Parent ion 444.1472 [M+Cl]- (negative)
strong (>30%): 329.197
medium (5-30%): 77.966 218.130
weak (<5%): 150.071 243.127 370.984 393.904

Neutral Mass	409.1784
Formula	C18H27N5O4S
Smiles	O=S(N)(=O)N1CCC(C(=O)Nc2cc(C(N)=O)ccc2N2CCCCC2)CC1
Instrument	Bruker timsTOF Pro 2
Collision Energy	60 eV
Ccs	279.4
